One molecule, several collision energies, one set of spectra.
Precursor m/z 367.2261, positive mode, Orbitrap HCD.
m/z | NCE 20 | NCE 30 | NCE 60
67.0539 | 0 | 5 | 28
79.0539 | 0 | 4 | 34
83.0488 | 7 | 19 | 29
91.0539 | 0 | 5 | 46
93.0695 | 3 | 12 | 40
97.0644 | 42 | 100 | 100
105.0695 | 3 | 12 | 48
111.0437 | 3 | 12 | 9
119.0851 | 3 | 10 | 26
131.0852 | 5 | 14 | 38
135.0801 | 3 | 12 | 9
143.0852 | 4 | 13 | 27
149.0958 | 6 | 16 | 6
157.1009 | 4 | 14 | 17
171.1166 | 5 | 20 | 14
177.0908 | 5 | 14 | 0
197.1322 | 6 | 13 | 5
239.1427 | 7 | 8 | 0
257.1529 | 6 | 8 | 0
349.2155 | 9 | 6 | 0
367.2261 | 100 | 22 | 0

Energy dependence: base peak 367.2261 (C24H31O3+) at low CE -> 97.0644 (C6H9O+) at high CE.
Question: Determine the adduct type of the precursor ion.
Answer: [M+H]+
Question: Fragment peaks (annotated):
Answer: 197.1322 C15H17+; 177.0908 C11H13O2+; 171.1166 C13H15+; 157.1009 C12H13+; 149.0958 C10H13O+; 143.0852 C11H11+; 135.0801 C9H11O+; 131.0852 C10H11+
Question: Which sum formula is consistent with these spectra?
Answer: C24H30O3
Question: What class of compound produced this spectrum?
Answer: Lipids and lipid-like molecules > Steroids and steroid derivatives > Steroid lactones
Question: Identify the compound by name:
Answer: Drospirenone
Question: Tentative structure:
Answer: CC12CCC(=O)C=C1C1CC1C1C2CCC2(C)C1C1CC1C21CCC(=O)O1
